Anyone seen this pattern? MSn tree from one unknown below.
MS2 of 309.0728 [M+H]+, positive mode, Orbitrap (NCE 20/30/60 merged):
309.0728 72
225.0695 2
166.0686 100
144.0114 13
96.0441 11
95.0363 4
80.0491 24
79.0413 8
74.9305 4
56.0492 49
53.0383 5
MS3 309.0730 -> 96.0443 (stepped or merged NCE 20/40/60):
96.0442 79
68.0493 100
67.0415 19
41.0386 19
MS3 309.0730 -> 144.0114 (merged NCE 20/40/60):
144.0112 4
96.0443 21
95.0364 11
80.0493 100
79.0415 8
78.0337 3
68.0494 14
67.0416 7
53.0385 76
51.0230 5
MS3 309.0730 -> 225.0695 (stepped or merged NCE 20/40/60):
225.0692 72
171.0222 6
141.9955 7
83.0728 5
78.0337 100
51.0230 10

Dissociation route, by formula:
C14H17N2O2S2+ -(C9H11NS)-> C5H6NO2S+
C14H17N2O2S2+ -(C4H4S)-> C10H13N2O2S+
FORMULA	C14H16N2O2S2
SMILES	c1(C2CCN(S(=O)(=O)c3cccnc3)CC2)ccsc1
